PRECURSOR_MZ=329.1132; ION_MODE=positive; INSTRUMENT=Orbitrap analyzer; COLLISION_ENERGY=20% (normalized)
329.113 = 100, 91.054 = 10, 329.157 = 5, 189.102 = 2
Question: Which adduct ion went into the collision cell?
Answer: [M+H]+
Question: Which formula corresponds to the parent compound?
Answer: C17H16N2O5
Question: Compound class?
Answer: Organoheterocyclic compounds > Diazanaphthalenes > Naphthyridines
Question: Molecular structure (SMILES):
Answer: COc1cc2nc(O)c3c(C)nc(C)c(C(=O)O)c3c2cc1OC
